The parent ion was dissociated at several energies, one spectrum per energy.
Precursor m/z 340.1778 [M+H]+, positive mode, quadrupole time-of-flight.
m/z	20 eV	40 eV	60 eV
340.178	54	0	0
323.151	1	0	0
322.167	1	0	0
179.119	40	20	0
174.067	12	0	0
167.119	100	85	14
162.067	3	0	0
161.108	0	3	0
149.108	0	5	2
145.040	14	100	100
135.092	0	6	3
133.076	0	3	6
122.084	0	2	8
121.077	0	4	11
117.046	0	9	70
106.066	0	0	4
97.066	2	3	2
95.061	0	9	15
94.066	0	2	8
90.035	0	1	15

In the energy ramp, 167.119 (C9H15N2O+) starts as the base peak and 145.040 (C8H5N2O+) ends as it.
1. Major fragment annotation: 179.119 C10H15N2O+, 174.067 C9H8N3O+, 167.119 C9H15N2O+, 145.040 C8H5N2O+, 121.077 C7H9N2+, 117.046 C7H5N2+, 95.061 C5H7N2+, 90.035 C6H4N+
2. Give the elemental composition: C18H21N5O2
3. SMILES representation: Cn1nccc1C1OCCCC1CNC(=O)c1cc2cccnc2[nH]1
